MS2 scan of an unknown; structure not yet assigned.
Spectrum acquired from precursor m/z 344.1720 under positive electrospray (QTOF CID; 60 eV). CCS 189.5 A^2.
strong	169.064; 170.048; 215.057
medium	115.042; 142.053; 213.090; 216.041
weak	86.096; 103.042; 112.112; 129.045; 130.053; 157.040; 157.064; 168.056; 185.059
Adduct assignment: [M+H]+
Neutral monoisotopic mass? 343.1644
Formula: C17H21N5O3
Best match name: 1-(4-nitrophenyl)-N-[2-(piperidin-1-yl)ethyl]-1H-pyrazole-3-carboxamide
Give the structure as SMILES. O=C(NCCN1CCCCC1)c1ccn(-c2ccc([N+](=O)[O-])cc2)n1
